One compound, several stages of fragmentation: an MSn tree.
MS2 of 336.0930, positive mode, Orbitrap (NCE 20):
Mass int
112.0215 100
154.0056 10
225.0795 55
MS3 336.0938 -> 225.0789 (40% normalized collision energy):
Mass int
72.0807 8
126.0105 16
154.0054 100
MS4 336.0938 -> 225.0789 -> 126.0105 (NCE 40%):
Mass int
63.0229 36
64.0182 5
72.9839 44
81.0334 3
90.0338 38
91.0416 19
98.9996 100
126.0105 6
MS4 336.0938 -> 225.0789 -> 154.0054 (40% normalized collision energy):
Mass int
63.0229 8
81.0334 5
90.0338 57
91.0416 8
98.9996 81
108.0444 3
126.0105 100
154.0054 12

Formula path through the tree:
C16H19ClN3OS+ -(C5H5NS)-> C11H14ClN2O+ -(C5H9NO)-> C6H5ClN+
C16H19ClN3OS+ -(C5H5NS)-> C11H14ClN2O+ -(C4H9N)-> C7H5ClNO+
1. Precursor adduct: [M+H]+
2. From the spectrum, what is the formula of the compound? C16H18ClN3OS
3. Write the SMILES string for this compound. Cc1ncc(CNc2ccc(Cl)cc2C(=O)N2CCCC2)s1
